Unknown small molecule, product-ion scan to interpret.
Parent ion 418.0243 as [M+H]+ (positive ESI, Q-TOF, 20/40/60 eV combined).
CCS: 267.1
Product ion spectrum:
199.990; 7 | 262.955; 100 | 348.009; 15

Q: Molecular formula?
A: C16H11ClF3N3O3S
Q: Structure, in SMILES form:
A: n1conc1C1COCCN1C(=O)c1sc2cc(C(F)(F)F)ccc2c1Cl
